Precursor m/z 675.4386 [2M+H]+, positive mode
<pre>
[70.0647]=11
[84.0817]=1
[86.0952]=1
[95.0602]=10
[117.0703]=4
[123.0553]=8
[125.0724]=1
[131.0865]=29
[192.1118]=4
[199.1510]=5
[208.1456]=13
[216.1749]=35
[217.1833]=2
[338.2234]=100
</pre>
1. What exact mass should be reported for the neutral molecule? 337.2154
2. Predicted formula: C21H27N3O
3. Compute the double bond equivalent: 10
4. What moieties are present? amide; benzene ring; pyrrolidine; pyrazole
5. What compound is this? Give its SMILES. Cn1cc(CC(=O)N2CCCC2CC2CCCc3ccccc32)cn1
6. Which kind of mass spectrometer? Bruker timsTOF Pro 2
7. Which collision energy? 60 eV
8. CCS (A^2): 260.2
